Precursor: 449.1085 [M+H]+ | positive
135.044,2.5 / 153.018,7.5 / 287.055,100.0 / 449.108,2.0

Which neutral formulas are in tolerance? C10H22ClF4N6O5P (-0.4 ppm), C12H22F2N6O6S2 (+0.4 ppm), C16H22F5N2O3PS (+0.7 ppm), C21H20O11 (+1.5 ppm), C22H19ClF2N2O4 (+2.4 ppm); 176 CHNOPSFCl formulas within 5 ppm. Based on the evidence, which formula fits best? C21H20O11. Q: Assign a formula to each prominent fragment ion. 287.055 C15H11O6+, 153.018 C7H5O4+. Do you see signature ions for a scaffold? 153.018 = flavonoid A-ring RDA ion (1,3A+). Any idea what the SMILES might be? O=c1cc(-c2ccc(O)c(O)c2)oc2cc(OC3OC(CO)C(O)C(O)C3O)cc(O)c12. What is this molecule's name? Cynaroside. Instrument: Orbitrap ID-X. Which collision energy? NCE 20/30/60 merged.
